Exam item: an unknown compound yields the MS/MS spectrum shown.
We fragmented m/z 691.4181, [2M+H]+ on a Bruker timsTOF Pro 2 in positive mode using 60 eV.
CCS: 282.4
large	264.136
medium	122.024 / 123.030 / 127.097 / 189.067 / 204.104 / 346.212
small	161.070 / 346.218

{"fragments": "264.136 C13H18N3O3+, 189.067 C10H9N2O2+, 122.024 C6H4NO2+", "formula": "C19H27N3O3", "rdbe": "8", "groups": "amide, tertiary amine, pyridine, morpholine, pyrrolidine", "smiles": "CN1CCOC2CN(C(=O)c3ccnc(OC4CCCCC4)c3)CC21", "name": "4-[(4aS,7aR)-4-methyl-octahydropyrrolo[3,4-b][1,4]oxazine-6-carbonyl]-2-(cyclohexyloxy)pyridine"}
